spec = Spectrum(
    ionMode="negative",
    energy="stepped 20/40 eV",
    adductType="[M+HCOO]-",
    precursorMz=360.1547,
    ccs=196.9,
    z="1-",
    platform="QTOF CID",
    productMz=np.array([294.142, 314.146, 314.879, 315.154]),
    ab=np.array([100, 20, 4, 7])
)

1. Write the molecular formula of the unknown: C15H20F3N3O
2. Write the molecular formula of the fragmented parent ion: C16H21F3N3O3-
3. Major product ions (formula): 314.146 C15H19F3N3O-; 294.142 C15H18F2N3O-
4. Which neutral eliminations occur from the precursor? CH2O2 (formic acid from the adduct) to 314.146
5. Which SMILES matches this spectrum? Cc1cc(F)ccc1N1CCCC(NC(=O)NCC(F)F)C1
6. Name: 3-(2,2-difluoroethyl)-1-[1-(4-fluoro-2-methylphenyl)piperidin-3-yl]urea
